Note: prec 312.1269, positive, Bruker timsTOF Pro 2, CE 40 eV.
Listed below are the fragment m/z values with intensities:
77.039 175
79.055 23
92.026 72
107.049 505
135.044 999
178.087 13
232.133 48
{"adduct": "[M+H]+", "diagnostic_ions": "135.044 = methylenedioxybenzyl or methoxybenzoyl; 77.039 = phenyl", "formula": "C15H21NO4S", "rdbe": "6", "smiles": "c1ccc(OC)cc1C(=O)N1CCCC(CS(C)(=O)=O)C1", "name": "3-(methanesulfonylmethyl)-1-(3-methoxybenzoyl)piperidine"}
